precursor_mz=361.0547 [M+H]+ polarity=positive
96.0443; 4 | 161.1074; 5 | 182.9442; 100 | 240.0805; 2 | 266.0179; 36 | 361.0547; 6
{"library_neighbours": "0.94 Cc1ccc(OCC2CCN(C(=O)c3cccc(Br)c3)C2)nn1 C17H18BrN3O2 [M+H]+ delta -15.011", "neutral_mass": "360.0473", "formula": "C17H17BrN2O2", "rdbe": "10", "groups": "amide; benzene ring; pyridine; pyrrolidine; aryl bromide", "smiles": "c1cccc(Br)c1C(=O)N1CCC(COc2ccccn2)C1", "instrument": "Orbitrap ID-X", "collision_energy": "NCE 30"}
